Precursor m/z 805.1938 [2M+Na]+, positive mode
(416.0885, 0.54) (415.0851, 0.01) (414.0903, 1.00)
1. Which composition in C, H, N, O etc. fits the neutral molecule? C17H22BrN5O
2. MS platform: Bruker timsTOF Pro 2
3. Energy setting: 20 eV
4. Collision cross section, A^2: 260.0
